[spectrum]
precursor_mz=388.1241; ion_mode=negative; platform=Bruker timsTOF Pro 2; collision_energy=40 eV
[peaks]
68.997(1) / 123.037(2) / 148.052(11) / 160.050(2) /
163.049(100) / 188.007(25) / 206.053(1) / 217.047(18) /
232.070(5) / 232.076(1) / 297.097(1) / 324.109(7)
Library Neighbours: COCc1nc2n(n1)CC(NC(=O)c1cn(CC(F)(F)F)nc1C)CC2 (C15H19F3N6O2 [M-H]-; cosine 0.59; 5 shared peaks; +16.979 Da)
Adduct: [M+HCOO]-
Neutral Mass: 343.1256
Formula: C14H16F3N5O2
Smiles: CCn1cc(C(=O)NC2CC(O)C2n2cccn2)c(C(F)(F)F)n1
